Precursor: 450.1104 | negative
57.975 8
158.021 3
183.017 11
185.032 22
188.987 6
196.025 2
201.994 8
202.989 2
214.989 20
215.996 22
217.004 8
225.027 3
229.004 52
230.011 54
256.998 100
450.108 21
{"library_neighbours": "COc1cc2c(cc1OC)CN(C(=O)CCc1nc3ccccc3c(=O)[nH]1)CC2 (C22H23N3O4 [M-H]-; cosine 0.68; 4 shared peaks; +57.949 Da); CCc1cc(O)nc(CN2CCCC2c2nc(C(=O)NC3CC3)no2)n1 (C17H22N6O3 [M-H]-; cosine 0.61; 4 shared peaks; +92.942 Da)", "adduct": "[M-H]-", "candidate_formulas": "C21H20F3N3O3S (-0.2 ppm), C20H25ClF3NO3S (-4.2 ppm), C13H19F2N9O5S (-4.7 ppm); 139 CHNOPSFCl formulas within 5 ppm", "formula": "C21H20F3N3O3S", "rdbe": "12", "groups": "amide; methoxy; nitrile; thioether; benzene ring; pyridine; trifluoromethyl", "smiles": "COc1cc2c(cc1OC)CN(C(=O)CSc1nc(C)cc(C(F)(F)F)c1C#N)CC2", "instrument": "Orbitrap ID-X", "collision_energy": "NCE 20/30/60 merged"}
